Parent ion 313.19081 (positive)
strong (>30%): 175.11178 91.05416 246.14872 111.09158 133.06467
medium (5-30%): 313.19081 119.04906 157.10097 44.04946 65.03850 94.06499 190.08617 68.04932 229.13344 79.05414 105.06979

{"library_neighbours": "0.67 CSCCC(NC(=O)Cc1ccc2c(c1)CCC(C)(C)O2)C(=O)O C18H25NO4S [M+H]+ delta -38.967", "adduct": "[M+H]+", "formula": "C19H24N2O2", "smiles": "CC1(C)CCc2cc(CC(=O)NCCn3cccc3)ccc2O1", "instrument": "Orbitrap ID-X, MSn scans merged into one pseudo-MS2", "collision_energy": "merged NCE 20/30/40/60"}
